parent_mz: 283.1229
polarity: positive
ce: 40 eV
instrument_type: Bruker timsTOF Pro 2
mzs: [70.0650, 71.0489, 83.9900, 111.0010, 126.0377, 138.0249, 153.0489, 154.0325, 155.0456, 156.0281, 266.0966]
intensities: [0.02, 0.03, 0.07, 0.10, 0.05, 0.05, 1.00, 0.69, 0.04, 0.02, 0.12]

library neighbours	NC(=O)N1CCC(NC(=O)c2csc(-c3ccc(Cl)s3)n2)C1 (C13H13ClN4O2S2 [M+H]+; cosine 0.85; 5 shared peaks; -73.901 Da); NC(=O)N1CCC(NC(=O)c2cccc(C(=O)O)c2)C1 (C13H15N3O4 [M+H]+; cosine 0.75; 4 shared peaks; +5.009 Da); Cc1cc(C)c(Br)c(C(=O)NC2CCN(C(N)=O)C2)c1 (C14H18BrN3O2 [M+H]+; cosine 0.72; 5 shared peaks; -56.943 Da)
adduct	[M+H]+
formula	C12H18N4O2S
diagnostic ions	70.0650 = pyrrolinium (proline/pyrrolidine immonium)
name	N-(1-carbamoylpyrrolidin-3-yl)-2-(propan-2-yl)-1,3-thiazole-4-carboxamide
smiles	N1(C(N)=O)CCC(NC(=O)c2csc(C(C)C)n2)C1
